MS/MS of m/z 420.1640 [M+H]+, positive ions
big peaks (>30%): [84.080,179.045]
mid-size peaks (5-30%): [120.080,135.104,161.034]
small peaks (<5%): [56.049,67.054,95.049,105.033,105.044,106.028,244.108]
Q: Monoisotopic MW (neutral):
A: 419.1569
Q: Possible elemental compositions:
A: C20H20F3N5O2 (-0.4 ppm), C17H26F5NO3S (+3.3 ppm), C17H22ClN9O2 (-4.2 ppm); 71 CHNOPSFCl formulas within 5 ppm
Q: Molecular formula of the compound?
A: C20H20F3N5O2
Q: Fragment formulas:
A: 244.108 C13H14N3O2+, 161.034 C8H5N2O2+, 84.080 C5H10N+
Q: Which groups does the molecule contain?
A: amide; pyridine; piperidine; furan; pyrazole; trifluoromethyl
Q: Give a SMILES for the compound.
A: CN(c1ncccc1C(F)(F)F)C1CCCN(C(=O)c2cc(-c3ccco3)[nH]n2)C1
Q: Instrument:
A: Orbitrap ID-X
Q: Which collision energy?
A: NCE 60
